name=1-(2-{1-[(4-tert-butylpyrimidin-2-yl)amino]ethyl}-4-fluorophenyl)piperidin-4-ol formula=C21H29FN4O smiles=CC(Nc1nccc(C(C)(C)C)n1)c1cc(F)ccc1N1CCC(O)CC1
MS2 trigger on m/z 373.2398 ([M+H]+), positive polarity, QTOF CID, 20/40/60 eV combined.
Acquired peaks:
strong (>30%): 204.1191 222.1303
medium (5-30%): 148.0567 150.0721 162.0722 163.0796 178.1069 373.2409
weak (<5%): 136.0563 149.0643
Collision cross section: 191.1
